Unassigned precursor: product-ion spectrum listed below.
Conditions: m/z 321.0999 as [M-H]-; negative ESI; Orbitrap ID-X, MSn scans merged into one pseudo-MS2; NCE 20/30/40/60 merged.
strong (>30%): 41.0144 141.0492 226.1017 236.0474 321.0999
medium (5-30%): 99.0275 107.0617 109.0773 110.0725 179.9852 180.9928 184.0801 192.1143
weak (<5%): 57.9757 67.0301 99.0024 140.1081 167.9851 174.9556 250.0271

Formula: C12H17F3N4OS
Smiles: CCCNC(=O)C1CCCN(c2nc(C(F)(F)F)ns2)C1
